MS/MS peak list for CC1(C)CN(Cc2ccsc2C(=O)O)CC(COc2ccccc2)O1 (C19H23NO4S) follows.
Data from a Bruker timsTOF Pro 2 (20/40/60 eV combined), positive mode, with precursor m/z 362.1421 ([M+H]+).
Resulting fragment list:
Strong [over 30%]:
141.0010, 362.1435
Medium [5 to 30%]:
84.0814, 85.0113, 221.1414, 222.1490
Weak [up to 5%]:
97.0112, 113.0060, 128.1076, 138.9853
Collision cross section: 186.4
